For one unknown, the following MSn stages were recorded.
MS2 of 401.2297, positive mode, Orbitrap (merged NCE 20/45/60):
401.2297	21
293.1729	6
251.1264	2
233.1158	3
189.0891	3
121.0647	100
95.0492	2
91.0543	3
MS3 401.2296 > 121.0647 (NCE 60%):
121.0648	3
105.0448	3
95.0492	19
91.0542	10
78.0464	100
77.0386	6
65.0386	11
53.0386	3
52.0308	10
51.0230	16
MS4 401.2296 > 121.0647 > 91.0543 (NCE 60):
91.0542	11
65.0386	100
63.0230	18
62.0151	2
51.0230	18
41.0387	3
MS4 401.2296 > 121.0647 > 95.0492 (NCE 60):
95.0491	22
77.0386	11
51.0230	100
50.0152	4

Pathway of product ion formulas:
C20H29N6O3+ -(C12H20N6O2)-> C8H9O+ -(CH2O)-> C7H7+
C20H29N6O3+ -(C12H20N6O2)-> C8H9O+ -(C2H2)-> C6H7O+
{"adduct": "[M+H]+", "formula": "C20H28N6O3", "class": "Organoheterocyclic compounds > Imidazopyrimidines > Purines and purine derivatives", "smiles": "COc1ccc(CNc2nc(N(CCO)CCO)nc3c2ncn3C(C)C)cc1"}
